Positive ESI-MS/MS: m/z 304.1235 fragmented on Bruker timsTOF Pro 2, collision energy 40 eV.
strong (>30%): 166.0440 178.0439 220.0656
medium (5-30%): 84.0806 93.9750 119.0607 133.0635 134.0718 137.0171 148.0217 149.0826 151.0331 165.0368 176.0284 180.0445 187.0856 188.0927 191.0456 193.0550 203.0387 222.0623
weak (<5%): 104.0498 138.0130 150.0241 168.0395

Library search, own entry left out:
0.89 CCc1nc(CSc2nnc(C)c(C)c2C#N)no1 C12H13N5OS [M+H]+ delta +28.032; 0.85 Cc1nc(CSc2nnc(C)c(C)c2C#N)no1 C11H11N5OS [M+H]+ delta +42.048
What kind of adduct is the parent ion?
[M+H]+
Possible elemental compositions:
C9H21NO10 (-1.1 ppm), C8H16F3N5O4 (+2.6 ppm), C14H17N5OS (+2.8 ppm), C19H14FN3 (-3.1 ppm), C11H21N5OS2 (-8.3 ppm); 34 CHNOPSFCl formulas within 10 ppm
Which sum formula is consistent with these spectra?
C14H17N5OS
Structural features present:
nitrile; thioether
Identify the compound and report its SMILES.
CCCCc1nc(CSc2nnc(C)c(C)c2C#N)no1
